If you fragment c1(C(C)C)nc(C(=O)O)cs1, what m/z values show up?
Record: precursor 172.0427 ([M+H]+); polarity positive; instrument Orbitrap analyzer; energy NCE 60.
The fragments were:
> 172.0426 = 11
> 126.0369 = 7
> 109.0104 = 2
> 84.9739 = 9
> 83.9899 = 74
> 82.0648 = 4
> 68.0491 = 2
> 65.0382 = 3
> 58.9947 = 3
> 56.9791 = 100
> 55.0540 = 4
> 52.0180 = 3
> 43.0540 = 5
> 41.0384 = 4
